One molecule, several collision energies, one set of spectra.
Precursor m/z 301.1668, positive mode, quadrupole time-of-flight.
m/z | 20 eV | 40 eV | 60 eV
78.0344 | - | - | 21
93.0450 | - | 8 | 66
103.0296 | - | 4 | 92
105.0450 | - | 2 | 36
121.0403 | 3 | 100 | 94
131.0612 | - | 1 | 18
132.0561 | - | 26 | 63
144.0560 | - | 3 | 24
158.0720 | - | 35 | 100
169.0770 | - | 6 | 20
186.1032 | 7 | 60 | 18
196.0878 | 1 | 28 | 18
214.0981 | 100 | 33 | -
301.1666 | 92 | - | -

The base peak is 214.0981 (C12H12N3O+) when the collision energy is low and 158.0720 (C9H8N3+) when it is high.
{"adduct": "[M+H]+", "fragments": "214.0981 C12H12N3O+, 196.0878 C12H10N3+, 186.1032 C11H12N3+, 169.0770 C11H9N2+, 158.0720 C9H8N3+, 144.0560 C8H6N3+, 132.0561 C7H6N3+, 131.0612 C8H7N2+", "formula": "C16H20N4O2", "smiles": "C(=O)(C1CCCN(c2ncccc2C#N)C1)N1CCOCC1"}
